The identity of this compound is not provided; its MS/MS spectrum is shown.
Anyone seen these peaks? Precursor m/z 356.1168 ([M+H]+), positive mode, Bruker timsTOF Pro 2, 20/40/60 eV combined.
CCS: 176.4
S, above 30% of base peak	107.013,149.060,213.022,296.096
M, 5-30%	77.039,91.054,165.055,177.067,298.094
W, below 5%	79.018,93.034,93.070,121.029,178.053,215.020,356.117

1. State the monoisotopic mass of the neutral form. 355.1090
2. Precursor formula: C16H22NO6S+
3. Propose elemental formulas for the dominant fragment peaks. 296.096 C14H18NO4S+; 149.060 C9H9O2+; 107.013 C6H3O2+
4. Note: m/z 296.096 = C14H18NO4S+
5. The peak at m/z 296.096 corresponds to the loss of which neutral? C2H4O2
6. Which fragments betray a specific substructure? 77.039 = phenyl
7. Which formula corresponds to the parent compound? C16H21NO6S
8. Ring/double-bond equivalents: 7
9. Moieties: ester, methoxy, sulfonamide, benzene ring, piperidine
10. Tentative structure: COC(=O)C1CCCCN1S(=O)(=O)c1ccc2c(c1)OCCCO2
11. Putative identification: methyl 1-(3,4-dihydro-2H-1,5-benzodioxepine-7-sulfonyl)piperidine-2-carboxylate
